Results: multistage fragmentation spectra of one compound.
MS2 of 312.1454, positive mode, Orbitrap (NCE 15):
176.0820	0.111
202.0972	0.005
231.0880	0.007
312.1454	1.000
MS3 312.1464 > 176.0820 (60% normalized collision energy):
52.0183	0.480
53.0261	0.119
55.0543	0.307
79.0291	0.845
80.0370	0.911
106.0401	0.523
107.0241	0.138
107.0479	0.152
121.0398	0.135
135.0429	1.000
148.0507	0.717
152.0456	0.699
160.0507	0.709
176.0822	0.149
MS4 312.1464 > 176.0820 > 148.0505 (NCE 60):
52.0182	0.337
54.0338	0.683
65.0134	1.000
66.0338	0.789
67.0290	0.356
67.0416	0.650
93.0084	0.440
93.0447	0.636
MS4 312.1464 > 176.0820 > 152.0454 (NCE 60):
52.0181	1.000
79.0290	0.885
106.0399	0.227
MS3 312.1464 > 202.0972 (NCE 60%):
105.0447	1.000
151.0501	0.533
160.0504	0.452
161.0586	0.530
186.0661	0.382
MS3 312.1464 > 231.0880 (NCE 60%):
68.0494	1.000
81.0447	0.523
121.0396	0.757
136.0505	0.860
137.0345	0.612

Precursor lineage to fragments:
C16H18N5O2+ -(C7H8N2O)-> C9H10N3O+ -(C2H4)-> C7H6N3O+
Adduct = [M+H]+
Formula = C16H17N5O2
Smiles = O=C(Nc1cnc(CC2CC2)nc1)c1cc(=O)[nH]c(C2CC2)n1
